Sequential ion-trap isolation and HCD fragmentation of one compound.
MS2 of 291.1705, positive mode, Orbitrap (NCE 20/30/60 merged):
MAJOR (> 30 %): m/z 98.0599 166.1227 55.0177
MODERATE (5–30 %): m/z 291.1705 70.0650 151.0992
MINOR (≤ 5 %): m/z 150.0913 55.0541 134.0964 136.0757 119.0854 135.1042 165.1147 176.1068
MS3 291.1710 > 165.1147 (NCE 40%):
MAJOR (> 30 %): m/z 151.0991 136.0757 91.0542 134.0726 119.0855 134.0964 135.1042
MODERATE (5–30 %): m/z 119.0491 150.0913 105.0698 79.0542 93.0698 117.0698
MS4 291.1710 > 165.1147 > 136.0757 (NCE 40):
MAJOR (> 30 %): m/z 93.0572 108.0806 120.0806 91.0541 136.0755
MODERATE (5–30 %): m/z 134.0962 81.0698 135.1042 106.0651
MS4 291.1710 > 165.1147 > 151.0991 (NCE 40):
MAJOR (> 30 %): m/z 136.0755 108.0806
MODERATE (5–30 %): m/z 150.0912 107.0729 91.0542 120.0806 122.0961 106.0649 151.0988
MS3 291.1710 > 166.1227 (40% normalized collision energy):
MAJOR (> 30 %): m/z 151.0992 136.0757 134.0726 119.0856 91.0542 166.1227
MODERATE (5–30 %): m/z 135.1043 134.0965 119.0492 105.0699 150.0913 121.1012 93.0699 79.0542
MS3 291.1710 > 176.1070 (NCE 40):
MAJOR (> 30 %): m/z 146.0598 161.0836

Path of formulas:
C16H23N2O3+ -(C6H8NO2)-> C10H15NO+ -(C2H5)-> C8H10NO+
C16H23N2O3+ -(C6H8NO2)-> C10H15NO+ -(CH2)-> C9H13NO+
C16H23N2O3+ -(C6H7NO2)-> C10H16NO+
C16H23N2O3+ -(C5H9NO2)-> C11H14NO+
1. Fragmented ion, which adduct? [M+H]+
2. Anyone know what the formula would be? C16H22N2O3
3. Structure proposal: COc1cc(C)c(NC(=O)C2CCCC(=O)N2)c(C)c1C
